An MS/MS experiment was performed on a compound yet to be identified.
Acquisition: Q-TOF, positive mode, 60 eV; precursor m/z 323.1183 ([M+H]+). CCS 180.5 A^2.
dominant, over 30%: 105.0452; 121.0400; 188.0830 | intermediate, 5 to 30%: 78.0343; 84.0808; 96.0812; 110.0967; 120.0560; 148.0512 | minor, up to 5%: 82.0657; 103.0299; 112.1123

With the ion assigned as [M+H]+, the free molecule has mass 323.1183 - 1.0073 = 322.1110.
Taking C14H18N4O3S from the 59 candidates at 10 ppm (+3.3 ppm error, RDBE 8).
With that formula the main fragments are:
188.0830 C10H10N3O+, loss of C4H9NO2S
148.0512 C7H6N3O+, loss of C7H13NO2S
121.0400 C6H5N2O+, loss of C8H14N2O2S
120.0560 C6H6N3+, loss of C8H13NO3S
110.0967 C7H12N+, loss of C7H7N3O3S
105.0452 C6H5N2+, loss of C8H14N2O3S
96.0812 C6H10N+, loss of C8H9N3O3S
84.0808 C5H10N+, loss of C9H9N3O3S
78.0343 C5H4N+, loss of C9H15N3O3S
Here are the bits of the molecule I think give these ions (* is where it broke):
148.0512 *c1nc(-c2ccncc2)no1
121.0400 *c1noc(C(*)C(C)C)n1
78.0343 *c1ccncc1
Solution: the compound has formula C14H18N4O3S and SMILES CC(C)C(c1nc(-c2ccncc2)no1)N1CCCS1(=O)=O.
